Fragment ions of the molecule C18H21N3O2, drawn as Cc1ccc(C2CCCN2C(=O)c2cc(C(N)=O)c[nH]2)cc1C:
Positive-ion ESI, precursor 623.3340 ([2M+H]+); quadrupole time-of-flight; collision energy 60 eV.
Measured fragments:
70.066: 0.149 (C4H8N+)
119.087: 0.063 (C9H11+)
129.069: 0.065
133.066: 0.058
137.035: 0.242 (C6H5N2O2+)
159.117: 1.000 (C12H15+)
176.145: 0.839 (C12H18N+)
312.169: 0.143
